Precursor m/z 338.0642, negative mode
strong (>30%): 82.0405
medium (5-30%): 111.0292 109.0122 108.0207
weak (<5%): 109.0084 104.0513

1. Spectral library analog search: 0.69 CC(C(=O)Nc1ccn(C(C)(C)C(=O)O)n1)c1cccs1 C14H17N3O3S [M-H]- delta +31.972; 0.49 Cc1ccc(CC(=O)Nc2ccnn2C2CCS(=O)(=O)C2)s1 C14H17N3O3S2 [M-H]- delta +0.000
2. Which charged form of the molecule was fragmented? [M-H]-
3. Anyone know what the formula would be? C14H17N3O3S2
4. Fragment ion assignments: 109.0122 C6H5S-; 108.0207 C4H2N3O-; 104.0513 C7H6N-; 82.0405 C3H4N3-
5. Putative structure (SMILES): O=C(CCc1cccs1)Nc1ccnn1C1CCS(=O)(=O)C1
6. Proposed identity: N-[1-(1,1-dioxo-1lambda6-thiolan-3-yl)-1H-pyrazol-5-yl]-3-(thiophen-2-yl)propanamide
7. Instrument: Bruker timsTOF Pro 2
8. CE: 60 eV
9. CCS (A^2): 185.9
